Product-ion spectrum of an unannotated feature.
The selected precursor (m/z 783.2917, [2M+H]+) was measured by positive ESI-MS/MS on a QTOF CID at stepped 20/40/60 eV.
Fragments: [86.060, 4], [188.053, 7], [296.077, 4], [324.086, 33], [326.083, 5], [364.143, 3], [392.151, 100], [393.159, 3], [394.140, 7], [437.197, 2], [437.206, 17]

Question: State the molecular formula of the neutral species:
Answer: C18H22ClN5O3
Question: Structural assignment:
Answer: CN(C)C(=O)Cn1cc(C(=O)Nc2cc(Cl)ccc2OCC2CCC2)nn1
